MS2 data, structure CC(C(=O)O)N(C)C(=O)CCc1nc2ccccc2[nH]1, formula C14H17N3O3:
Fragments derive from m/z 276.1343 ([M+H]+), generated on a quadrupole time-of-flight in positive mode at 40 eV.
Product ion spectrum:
{"ions": {"92.0502": [3.7, "C6H6N+"],"104.0496": 2.2,"131.0610": [100.0, "C8H7N2+"],"145.0766": [39.9, "C9H9N2+"],"173.0716": [72.2, "C10H9N2O+"],"191.0820": 3.9}}
